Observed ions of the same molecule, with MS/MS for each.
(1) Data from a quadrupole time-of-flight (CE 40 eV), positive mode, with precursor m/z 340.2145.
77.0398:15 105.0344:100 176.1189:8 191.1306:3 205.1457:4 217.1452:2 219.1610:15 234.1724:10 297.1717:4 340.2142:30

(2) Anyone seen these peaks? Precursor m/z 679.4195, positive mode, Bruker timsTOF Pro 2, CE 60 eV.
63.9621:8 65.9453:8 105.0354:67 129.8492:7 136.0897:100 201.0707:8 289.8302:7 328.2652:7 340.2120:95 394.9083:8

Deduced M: 339.2072 from 340.2145 as [M+H]+; 339.2061 from 679.4195 as [2M+H]+.
formula: C19H25N5O
fragments: from the [M+H]+ precursor, 234.1724 C12H20N5+, 219.1610 C12H19N4+, 176.1189 C10H14N3+, 105.0344 C7H5O+, 77.0398 C6H5+
smiles: O=C(c1ccccc1)N1CCCC(c2cc(N3CCNCC3)[nH]n2)C1
